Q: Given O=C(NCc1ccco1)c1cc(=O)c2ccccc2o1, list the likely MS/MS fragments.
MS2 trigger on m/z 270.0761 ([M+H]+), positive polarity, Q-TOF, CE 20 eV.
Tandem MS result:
[270.0768,100] [C15H12NO4+]  [81.0335,50] [C5H5O+]  [202.0505,16] [C11H8NO3+]  [147.0443,13] [C9H7O2+]  [190.0508,12] [C10H8NO3+]  [173.0236,8] [C10H5O3+]  [242.0823,5] [C14H12NO3+]  [159.0447,4]
CCS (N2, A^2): 162.4
